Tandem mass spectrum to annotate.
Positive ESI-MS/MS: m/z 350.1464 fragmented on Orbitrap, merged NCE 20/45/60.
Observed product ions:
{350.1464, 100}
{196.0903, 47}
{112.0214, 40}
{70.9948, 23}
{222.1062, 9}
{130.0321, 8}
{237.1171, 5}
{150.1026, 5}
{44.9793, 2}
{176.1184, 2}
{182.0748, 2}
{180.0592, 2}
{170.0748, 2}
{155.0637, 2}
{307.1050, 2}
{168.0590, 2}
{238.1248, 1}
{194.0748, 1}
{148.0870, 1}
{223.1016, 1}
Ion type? [M+H]+. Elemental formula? C16H23N5S2. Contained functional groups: tertiary amine, aniline nitrogen, thioether, piperazine, thiazole, pyrimidine. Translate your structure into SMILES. CCc1cc(N2CCN(Cc3csc(C)n3)CC2)nc(SC)n1.
